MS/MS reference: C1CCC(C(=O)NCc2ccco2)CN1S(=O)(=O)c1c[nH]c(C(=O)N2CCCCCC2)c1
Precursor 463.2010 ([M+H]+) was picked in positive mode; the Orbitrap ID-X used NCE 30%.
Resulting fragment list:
m/z | int | ion
53.039 | 3 | C4H5+
81.033 | 100 | C5H5O+
100.112 | 13 | C6H14N+
126.091 | 15 | C7H12NO+
129.102 | 2 | C6H13N2O+
255.080 | 3 | C11H15N2O3S+
273.160 | 8 | 
338.153 | 6 | C16H24N3O3S+
366.148 | 4 | C17H24N3O4S+
